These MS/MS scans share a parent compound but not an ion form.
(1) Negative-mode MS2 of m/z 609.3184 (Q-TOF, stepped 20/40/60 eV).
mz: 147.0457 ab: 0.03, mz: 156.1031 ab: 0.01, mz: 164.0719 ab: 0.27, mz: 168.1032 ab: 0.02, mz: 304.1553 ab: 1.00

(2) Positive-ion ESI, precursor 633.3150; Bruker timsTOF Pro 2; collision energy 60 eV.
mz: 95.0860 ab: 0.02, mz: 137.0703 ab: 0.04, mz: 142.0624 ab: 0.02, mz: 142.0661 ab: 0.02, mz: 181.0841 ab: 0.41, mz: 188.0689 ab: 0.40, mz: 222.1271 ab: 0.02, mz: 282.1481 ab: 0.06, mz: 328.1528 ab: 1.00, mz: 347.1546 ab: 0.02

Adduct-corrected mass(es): 305.1628 from 609.3184 as [2M-H]-; 305.1629 from 633.3150 as [2M+Na]+.
Formula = C17H23NO4
Fragments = from the [2M+Na]+ precursor, 328.1528 C17H23NNaO4+; 188.0689 C9H11NNaO2+
Smiles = CC1CCC(CCC(=O)NC(Cc2ccccc2)C(=O)O)O1
Name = 2-[3-(5-methyloxolan-2-yl)propanamido]-3-phenylpropanoic acid
